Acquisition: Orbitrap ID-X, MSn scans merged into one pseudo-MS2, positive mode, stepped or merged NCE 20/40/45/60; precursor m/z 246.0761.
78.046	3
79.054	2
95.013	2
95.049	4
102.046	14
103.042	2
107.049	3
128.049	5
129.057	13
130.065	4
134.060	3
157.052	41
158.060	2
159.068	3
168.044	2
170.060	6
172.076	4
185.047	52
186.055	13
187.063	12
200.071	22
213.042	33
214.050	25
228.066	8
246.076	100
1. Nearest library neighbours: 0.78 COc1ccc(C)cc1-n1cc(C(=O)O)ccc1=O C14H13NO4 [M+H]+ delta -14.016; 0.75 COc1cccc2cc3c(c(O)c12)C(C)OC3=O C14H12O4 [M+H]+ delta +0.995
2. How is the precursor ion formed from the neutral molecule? [M+H]+
3. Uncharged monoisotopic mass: 245.0688
4. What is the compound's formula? C13H11NO4
5. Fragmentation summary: 228.066 C13H10NO3+, 214.050 C12H8NO3+, 213.042 C12H7NO3+, 200.071 C12H10NO2+, 187.063 C11H9NO2+, 186.055 C11H8NO2+, 185.047 C11H7NO2+, 157.052 C10H7NO+
6. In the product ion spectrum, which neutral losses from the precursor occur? H2O (water) to 228.066, CH4O (methanol) to 214.050, CH2O2 (formic acid (or H2O + CO)) to 200.071
7. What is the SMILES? c1(C(=O)O)ccc(=O)n(-c2ccccc2OC)c1
